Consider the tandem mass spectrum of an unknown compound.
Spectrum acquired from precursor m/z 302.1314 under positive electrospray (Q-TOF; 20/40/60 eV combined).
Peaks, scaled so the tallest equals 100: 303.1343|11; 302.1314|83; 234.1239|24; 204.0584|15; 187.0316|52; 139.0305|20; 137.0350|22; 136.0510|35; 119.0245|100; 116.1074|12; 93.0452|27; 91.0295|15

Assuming [M+H]+, subtracting the adduct gives 302.1314 - 1.0073 = 301.1241 Da for the neutral.
At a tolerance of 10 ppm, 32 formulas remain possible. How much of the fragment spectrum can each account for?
C14H21FNO3P -0.6 ppm, 97%
C13H17F2N3O3 +1.1 ppm, 97%
C16H16FN3O2 +4.9 ppm, 97%
C11H17ClFN7 +7.7 ppm, 97%
C9H13F2N9O +10.0 ppm, 97%
Equal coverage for C13H17F2N3O3 and C16H16FN3O2 in the MS/MS; the formula we report is C13H17F2N3O3 (+1.1 ppm, RDBE 6).
Consistent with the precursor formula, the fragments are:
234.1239 C12H16N3O2+, loss of CH2F2O
187.0316 C7H5F2N2O2+, loss of C6H13NO
136.0510 C6H6N3O+, loss of C7H12F2O2
119.0245 C6H3N2O+, loss of C7H15F2NO2
93.0452 C5H5N2+, loss of C8H13F2NO3
Here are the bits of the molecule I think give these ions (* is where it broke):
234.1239 *c1ccc(NC(=O)NC2CCOC2CC)cn1
187.0316 *C(=O)Nc1ccc(OC(F)F)nc1
136.0510 *NC(=O)Nc1ccc(*)nc1
119.0245 *C(=O)Nc1ccc(*)nc1
The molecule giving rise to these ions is CCC1OCCC1NC(=O)Nc1ccc(OC(F)F)nc1 (C13H17F2N3O3).
